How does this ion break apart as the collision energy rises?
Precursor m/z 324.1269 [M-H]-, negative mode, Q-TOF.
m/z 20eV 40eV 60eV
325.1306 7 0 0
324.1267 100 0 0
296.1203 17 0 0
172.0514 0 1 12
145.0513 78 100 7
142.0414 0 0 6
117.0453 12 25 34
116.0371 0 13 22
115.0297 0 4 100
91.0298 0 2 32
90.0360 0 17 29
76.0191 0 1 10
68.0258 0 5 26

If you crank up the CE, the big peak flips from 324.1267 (C17H15FN5O-) to 115.0297 (C7H3N2-).
{"formula": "C17H16FN5O", "smiles": "O=C(NCCCc1cccc(F)c1)c1cncc(-n2ccnn2)c1", "name": "N-[3-(3-fluorophenyl)propyl]-5-(1H-1,2,3-triazol-1-yl)pyridine-3-carboxamide"}
